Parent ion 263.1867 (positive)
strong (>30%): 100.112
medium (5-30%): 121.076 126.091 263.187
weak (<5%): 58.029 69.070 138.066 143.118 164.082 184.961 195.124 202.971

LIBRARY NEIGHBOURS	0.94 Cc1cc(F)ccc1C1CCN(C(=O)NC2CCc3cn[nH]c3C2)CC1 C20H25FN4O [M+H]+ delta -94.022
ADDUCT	[M+H]+
FORMULA	C14H22N4O
GROUPS	urea, pyrazole
SMILES	CN(C(=O)NC1CCc2cn[nH]c2C1)C1CCCC1
INSTRUMENT	Orbitrap ID-X
COLLISION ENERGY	20% (normalized)
